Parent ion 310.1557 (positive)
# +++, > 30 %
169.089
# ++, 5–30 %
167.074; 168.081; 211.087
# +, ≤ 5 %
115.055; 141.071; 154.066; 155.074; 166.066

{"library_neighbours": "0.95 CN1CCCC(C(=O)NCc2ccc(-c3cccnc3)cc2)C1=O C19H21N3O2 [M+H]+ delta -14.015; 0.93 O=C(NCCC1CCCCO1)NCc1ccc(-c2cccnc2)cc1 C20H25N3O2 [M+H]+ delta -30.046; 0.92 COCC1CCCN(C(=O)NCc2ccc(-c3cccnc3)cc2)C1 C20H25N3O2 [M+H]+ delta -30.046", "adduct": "[M+H]+", "formula": "C18H19N3O2", "smiles": "C(=O)(NCc1ccc(-c2cccnc2)cc1)C1CCCNC1=O", "instrument": "Bruker timsTOF Pro 2", "collision_energy": "60 eV", "ccs": "187.9"}
